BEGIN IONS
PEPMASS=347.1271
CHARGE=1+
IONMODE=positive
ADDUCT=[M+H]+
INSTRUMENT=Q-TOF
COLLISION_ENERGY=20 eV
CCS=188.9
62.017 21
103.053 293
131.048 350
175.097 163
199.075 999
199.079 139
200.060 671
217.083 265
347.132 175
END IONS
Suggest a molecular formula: C17H19ClN4O2. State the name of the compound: 1-(4-chloro-1,5-dimethyl-1H-pyrazole-3-carbonyl)-7-phenyl-1,4-diazepan-5-one. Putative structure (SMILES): Cc1c(Cl)c(C(=O)N2CCNC(=O)CC2c2ccccc2)nn1C.
